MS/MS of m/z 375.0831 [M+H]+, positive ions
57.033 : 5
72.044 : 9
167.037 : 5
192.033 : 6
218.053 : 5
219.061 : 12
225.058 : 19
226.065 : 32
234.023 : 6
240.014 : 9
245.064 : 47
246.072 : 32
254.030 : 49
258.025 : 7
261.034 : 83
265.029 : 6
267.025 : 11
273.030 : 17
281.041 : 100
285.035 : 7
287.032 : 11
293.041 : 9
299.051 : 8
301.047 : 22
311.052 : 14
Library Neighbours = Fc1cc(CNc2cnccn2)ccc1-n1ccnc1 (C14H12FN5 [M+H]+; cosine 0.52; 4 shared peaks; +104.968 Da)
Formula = C15H14ClF3N4O2
Fragments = 301.047 C12H9ClF3N4+; 299.051 C12H10ClF2N4O+; 287.032 C11H7ClF3N4+; 254.030 C11H7ClF2N3+; 245.064 C12H7F2N4+; 240.014 C10H5ClF2N3+; 192.033 C9H7ClN3+; 72.044 C3H6NO+
Smiles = Cc1[nH]c2c(N3CCOC(CO)C3)c(C#N)c(C(F)(F)F)nc2c1Cl
Instrument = Orbitrap ID-X
Collision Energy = NCE 60
